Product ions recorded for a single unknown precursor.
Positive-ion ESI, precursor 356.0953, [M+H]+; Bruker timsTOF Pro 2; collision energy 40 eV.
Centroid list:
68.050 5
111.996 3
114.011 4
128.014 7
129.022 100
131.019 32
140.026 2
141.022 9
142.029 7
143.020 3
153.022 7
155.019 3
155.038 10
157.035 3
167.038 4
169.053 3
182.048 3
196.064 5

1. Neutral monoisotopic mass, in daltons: 355.0870
2. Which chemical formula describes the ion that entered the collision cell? C14H19ClN5O2S+
3. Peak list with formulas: 196.064 C9H11ClN3+, 167.038 C6H7N4S+, 155.038 C7H8ClN2+, 153.022 C7H6ClN2+, 141.022 C6H6ClN2+, 129.022 C5H6ClN2+, 114.011 C5H5ClN+, 68.050 C4H6N+
4. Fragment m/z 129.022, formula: C5H6ClN2+
5. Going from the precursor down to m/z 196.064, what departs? C5H8N2O2S
6. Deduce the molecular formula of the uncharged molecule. C14H18ClN5O2S
7. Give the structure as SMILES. Cc1cnn(C)c1S(=O)(=O)N1CCN(c2ccc(Cl)cn2)CC1
